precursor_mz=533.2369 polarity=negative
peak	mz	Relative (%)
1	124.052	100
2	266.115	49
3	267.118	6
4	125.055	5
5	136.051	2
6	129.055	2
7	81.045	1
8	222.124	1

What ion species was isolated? [2M-H]-. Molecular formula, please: C12H17N3O4. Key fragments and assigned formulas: 266.115 C12H16N3O4-; 124.052 C5H6N3O-. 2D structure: Cc1cc(C(=O)NCC2(C(=O)O)CCOCC2)n[nH]1. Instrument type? Bruker timsTOF Pro 2. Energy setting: 60 eV. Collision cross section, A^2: 217.9.
